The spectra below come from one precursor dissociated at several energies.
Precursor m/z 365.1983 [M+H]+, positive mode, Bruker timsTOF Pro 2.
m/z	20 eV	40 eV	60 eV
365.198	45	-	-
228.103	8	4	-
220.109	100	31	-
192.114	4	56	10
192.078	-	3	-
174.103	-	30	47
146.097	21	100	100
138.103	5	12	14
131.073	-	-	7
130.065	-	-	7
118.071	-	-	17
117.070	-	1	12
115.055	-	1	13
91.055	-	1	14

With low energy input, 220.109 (C11H14N3O2+) is the prominent product ion; with high energy input, 146.097 (C10H12N+) is.
FRAGMENTS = 220.109 C11H14N3O2+; 192.114 C10H14N3O+; 174.103 C10H12N3+; 146.097 C10H12N+; 138.103 C7H12N3+; 117.070 C9H9+; 115.055 C9H7+; 91.055 C7H7+
FORMULA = C21H24N4O2
SMILES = Cc1c(C2CC2)n[nH]c1NC(=O)C1CC(=O)N(c2ccc3c(c2)CCC3)C1
NAME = N-(3-cyclopropyl-4-methyl-1H-pyrazol-5-yl)-1-(2,3-dihydro-1H-inden-5-yl)-5-oxopyrrolidine-3-carboxamide
